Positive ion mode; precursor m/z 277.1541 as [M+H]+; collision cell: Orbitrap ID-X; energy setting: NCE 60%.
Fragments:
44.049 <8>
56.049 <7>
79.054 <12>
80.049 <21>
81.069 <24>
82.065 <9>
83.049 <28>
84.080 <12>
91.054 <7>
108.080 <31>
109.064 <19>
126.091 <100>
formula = C15H20N2O3
smiles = Cc1cccc(NC(=O)N2CCCC(CC(=O)O)C2)c1
